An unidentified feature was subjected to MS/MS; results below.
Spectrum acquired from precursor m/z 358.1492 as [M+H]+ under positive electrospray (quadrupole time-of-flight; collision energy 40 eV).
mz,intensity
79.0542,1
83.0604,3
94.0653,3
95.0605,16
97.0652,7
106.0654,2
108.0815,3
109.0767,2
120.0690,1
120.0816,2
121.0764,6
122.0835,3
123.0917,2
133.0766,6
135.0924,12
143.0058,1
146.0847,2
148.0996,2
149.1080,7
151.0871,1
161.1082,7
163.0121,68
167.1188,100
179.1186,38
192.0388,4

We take [M+H]+, so the intact neutral weighs 358.1492 - 1.0073 = 357.1419 Da.
Taking C15H18F3N5O2 from the 65 candidates at 10 ppm (+1.9 ppm error, RDBE 8).
Breaking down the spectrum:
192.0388 C6H5F3N3O+, loss of C9H14N2O
163.0121 C5H2F3N2O+, loss of C10H17N3O
133.0766 C8H9N2+, loss of C7H10F3N3O2
121.0764 C7H9N2+, loss of C8H10F3N3O2
97.0652 C6H9O+, loss of C9H10F3N5O
95.0605 C5H7N2+, loss of C10H12F3N3O2
Fragmentation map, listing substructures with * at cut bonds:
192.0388 *CNC(=O)c1cc(C(F)(F)F)n[nH]1
163.0121 *C(=O)c1cc(C(F)(F)F)n[nH]1
97.0652 *CC1CCCOC1*
95.0605 *C(*)c1ccnn1C
The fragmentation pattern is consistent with N(CC1CCCOC1c1ccnn1C)C(=O)c1cc(C(F)(F)F)n[nH]1, formula C15H18F3N5O2.
Can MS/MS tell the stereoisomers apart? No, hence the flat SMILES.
